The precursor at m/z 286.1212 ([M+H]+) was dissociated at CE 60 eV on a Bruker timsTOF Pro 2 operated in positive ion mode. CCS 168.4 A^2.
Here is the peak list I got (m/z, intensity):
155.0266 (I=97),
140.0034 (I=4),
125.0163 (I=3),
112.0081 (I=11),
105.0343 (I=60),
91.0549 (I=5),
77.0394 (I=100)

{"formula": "C14H20ClNO3", "smiles": "C1CC(O)C(CO)CN1Cc1ccc(OC)c(Cl)c1"}
